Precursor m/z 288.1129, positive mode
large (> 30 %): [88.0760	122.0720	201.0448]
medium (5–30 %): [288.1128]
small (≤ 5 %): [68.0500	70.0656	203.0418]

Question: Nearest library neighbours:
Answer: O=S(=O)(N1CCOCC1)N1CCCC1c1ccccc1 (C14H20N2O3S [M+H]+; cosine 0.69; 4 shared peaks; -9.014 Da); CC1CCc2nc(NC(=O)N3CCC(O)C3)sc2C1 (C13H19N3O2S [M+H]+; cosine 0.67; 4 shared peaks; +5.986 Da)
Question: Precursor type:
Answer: [M+H]+
Question: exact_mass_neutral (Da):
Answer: 287.1052
Question: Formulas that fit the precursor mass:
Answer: C10H17N5O3S (+1.4 ppm), C8H19F2N5S2 (+2.2 ppm), C9H22ClN3O3S (-4.9 ppm); 32 CHNOPSFCl formulas within 10 ppm
Question: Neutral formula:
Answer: C10H17N5O3S
Question: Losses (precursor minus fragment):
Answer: C4H9NO (morpholine) to 201.0448
Question: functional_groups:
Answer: sulfonamide; morpholine
Question: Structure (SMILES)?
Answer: O=S(=O)(NC1CCCn2ncnc21)N1CCOCC1
Question: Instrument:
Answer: Bruker timsTOF Pro 2
Question: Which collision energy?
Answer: stepped 20/40/60 eV
Question: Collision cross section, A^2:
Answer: 161.3
